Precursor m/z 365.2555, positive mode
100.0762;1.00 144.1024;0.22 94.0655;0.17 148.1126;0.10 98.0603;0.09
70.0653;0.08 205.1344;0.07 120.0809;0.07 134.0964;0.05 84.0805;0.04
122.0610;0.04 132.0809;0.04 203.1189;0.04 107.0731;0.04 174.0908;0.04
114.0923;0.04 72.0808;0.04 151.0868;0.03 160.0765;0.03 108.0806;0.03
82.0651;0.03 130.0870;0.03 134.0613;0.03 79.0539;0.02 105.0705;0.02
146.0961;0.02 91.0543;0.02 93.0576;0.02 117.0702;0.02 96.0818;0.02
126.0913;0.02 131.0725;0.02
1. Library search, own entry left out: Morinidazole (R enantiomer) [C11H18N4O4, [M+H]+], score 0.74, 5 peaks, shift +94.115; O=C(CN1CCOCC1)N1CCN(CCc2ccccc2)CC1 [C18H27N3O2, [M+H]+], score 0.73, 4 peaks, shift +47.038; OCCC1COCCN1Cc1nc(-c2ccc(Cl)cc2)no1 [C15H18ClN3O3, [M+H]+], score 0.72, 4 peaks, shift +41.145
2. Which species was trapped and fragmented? [M+H]+
3. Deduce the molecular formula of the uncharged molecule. C19H32N4O3
4. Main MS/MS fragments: 148.1126 C10H14N+, 144.1024 C7H14NO2+, 100.0762 C5H10NO+, 98.0603 C5H8NO+, 94.0655 C6H8N+
5. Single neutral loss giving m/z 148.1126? C9H19N3O3
6. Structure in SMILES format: n1(C)c(C(=O)NC)ccc1C1CCCCN1CC(O)CN1CCOCC1
7. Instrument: Bruker timsTOF Pro 2
8. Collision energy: 60 eV
9. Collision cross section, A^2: 182.9
